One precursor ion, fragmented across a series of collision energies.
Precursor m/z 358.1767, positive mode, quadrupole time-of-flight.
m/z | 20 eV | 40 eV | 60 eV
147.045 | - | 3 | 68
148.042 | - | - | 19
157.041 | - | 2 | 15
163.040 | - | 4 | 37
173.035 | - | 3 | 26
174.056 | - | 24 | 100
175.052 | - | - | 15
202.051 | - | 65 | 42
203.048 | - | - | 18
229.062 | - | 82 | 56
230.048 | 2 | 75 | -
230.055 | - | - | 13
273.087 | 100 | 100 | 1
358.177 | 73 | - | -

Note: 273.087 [C14H13N2O4+] is the top peak at low CE, replaced by 174.056 [C10H8NO2+] once the energy is high.
How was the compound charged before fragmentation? [M+H]+. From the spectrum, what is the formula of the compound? C19H23N3O4. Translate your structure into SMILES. CCN(CCNC(=O)c1ncoc1-c1ccc2c(c1)OCCO2)C1CC1. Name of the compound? N-{2-[cyclopropyl(ethyl)amino]ethyl}-5-(2,3-dihydro-1,4-benzodioxin-6-yl)-1,3-oxazole-4-carboxamide.
